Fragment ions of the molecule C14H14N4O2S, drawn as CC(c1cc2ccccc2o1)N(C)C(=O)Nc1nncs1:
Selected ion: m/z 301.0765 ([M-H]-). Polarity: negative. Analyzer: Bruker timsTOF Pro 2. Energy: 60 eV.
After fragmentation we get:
strong (>30%): 117.0349 [C8H5O-] 133.0660 [C9H9O-] 144.0458
medium (5-30%): 106.0418 118.0297 119.0485 [C8H7O-] 145.0538 [C4H9N4S-] 147.0814 [C10H11O-] 172.0766 [C11H10NO-] 174.0921 [C11H12NO-]
weak (<5%): 93.0355 131.0390 [C3H7N4S-] 131.0480 132.0540 146.0725 189.0713
